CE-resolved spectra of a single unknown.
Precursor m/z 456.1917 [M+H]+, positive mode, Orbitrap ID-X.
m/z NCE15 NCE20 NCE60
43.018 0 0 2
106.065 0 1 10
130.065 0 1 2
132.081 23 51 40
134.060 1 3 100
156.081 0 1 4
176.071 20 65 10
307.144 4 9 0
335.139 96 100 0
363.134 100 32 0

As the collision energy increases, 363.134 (C21H19N2O4+) gives way to 134.060 (C8H8NO+) as the dominant ion.
Major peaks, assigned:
363.134 C21H19N2O4+; 335.139 C20H19N2O3+; 176.071 C10H10NO2+; 134.060 C8H8NO+; 132.081 C9H10N+; 106.065 C7H8N+
What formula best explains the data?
C27H25N3O4
Structure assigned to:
1-(4-acetyl-3,4-dihydro-2H-1,4-benzoxazine-2-carbonyl)-N-phenyl-1,2,3,4-tetrahydroquinoline-2-carboxamide
In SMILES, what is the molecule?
CC(=O)N1CC(C(=O)N2c3ccccc3CCC2C(=O)Nc2ccccc2)Oc2ccccc21
